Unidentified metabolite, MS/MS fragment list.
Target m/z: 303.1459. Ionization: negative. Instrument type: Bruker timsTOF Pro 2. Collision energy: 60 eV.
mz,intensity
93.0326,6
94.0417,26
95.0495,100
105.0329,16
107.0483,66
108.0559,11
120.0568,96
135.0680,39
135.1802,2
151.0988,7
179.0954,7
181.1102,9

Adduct [M-H]- -> M = 303.1459 + 1.0073 = 304.1532 Da
Of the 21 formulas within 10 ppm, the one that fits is C15H20N4O3 (-1.2 ppm, RDBE 8).
Fragment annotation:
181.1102 C8H13N4O-, loss of C7H6O2
151.0988 C7H11N4-, loss of C8H8O3
135.0680 C6H7N4-, loss of C9H12O3
120.0568 C6H6N3-, loss of C9H13NO3
108.0559 C5H6N3-, loss of C10H13NO3
107.0483 C7H7O-, loss of C8H12N4O2
105.0329 C7H5O-, loss of C8H14N4O2
95.0495 C6H7O-, loss of C9H12N4O2
94.0417 C4H4N3-, loss of C11H15NO3
Output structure Cc1cc(C)c(C(=O)N(C)CC2OCCC2c2ncn[nH]2)o1, formula C15H20N4O3.
This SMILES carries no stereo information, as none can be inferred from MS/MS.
